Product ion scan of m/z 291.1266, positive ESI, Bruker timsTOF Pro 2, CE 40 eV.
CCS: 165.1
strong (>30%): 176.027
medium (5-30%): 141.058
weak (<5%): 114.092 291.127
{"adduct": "[M+H]+", "formula": "C16H19ClN2O", "precursor_ion": "C16H20ClN2O+", "smiles": "OCC1CCN(Cc2cc(Cl)cc3cccnc23)CC1", "name": "{1-[(6-chloroquinolin-8-yl)methyl]piperidin-4-yl}methanol"}
